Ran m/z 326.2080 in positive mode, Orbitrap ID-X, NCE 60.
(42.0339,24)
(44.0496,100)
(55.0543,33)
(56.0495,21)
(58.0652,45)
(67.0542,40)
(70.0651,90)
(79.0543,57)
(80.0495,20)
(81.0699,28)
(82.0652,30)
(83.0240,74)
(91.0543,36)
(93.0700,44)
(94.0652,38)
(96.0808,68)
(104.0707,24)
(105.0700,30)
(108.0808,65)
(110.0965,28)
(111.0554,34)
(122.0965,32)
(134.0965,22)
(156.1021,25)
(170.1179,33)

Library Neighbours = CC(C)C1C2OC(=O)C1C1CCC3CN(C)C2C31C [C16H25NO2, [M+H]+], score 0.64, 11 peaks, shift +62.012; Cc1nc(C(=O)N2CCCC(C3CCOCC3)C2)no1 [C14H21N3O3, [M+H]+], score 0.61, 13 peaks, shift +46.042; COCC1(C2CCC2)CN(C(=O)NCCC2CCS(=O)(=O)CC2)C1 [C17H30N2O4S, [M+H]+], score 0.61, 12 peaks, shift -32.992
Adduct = [M+H]+
Candidate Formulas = C9H27N9O2S (-0.4 ppm), C16H27N3O4 (+1.7 ppm), C14H32NO5P (-3.3 ppm), C14H32FN3S2 (-4.4 ppm); 12 CHNOPSFCl formulas within 5 ppm
Formula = C16H27N3O4
Smiles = Cc1noc(C2CCCOC2C2CCN(CC(O)CO)CC2)n1
